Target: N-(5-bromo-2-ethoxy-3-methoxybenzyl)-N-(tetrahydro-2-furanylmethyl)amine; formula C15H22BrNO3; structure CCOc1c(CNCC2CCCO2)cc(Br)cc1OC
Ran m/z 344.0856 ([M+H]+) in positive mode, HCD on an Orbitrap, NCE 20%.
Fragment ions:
MAJOR [over 30%] at m/z 243.0015 [C10H12BrO2+] / 344.0854 [C15H23BrNO3+].
MODERATE [5 to 30%] at m/z 136.0514 / 214.9698 [C8H8BrO2+].
